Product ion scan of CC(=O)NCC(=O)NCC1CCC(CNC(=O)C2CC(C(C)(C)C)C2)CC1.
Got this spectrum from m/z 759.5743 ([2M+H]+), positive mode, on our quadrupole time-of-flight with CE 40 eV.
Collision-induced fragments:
{"ions": [[242.188,4,"C12H24N3O2+"],[281.259,35,"C17H33N2O+"],[338.278,4,"C19H36N3O2+"],[380.291,100,"C21H38N3O3+"]]}
CCS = 283.1
